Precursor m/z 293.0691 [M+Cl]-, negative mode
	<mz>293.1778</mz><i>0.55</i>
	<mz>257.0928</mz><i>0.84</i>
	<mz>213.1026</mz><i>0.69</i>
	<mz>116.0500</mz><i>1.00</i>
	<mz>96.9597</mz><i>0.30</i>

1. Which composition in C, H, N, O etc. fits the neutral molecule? C14H14N2O3
2. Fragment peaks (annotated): 257.0928 C14H13N2O3-, 213.1026 C13H13N2O-, 116.0500 C8H6N-
3. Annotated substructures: carboxylic acid; amide; benzene ring; indole
4. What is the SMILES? O=C(NC1(C(=O)O)CCC1)c1cc2ccccc2[nH]1
5. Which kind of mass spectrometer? Orbitrap ID-X
6. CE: merged NCE 20/30/60
